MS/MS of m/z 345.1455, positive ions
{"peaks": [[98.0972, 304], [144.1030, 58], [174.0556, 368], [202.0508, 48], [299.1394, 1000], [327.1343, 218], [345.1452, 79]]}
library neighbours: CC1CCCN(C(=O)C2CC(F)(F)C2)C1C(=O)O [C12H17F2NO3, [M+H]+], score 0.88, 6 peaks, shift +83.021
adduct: [M+H]+
formula: C18H20N2O5
neutral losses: H2O (water) to 327.1343; CH2O2 (formic acid (or H2O + CO)) to 299.1394
groups: carboxylic acid; amide; imide; benzene ring; piperidine
smiles: Cc1ccc2c(c1)C(=O)N(CC(=O)N1CCCC(C)C1C(=O)O)C2=O
instrument: Bruker timsTOF Pro 2
collision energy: 20 eV
ccs: 179.2
